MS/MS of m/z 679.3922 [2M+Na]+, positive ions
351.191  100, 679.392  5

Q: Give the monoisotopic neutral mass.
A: 328.2012
Q: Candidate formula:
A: C17H24N6O
Q: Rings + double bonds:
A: 9
Q: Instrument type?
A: Bruker timsTOF Pro 2
Q: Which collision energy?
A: 20 eV
Q: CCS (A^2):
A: 259.8
